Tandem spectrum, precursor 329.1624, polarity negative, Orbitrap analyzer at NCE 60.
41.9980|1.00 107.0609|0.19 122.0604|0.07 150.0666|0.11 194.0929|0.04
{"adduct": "[M-H]-", "formula": "C17H22N4O3", "fragments": "150.0666 C7H8N3O-, 107.0609 C6H7N2-, 41.9980 CNO-", "smiles": "Cc1cc(C)c(CNC(=O)c2n[nH]c3c2CC(C)OC3C)c(=O)[nH]1"}
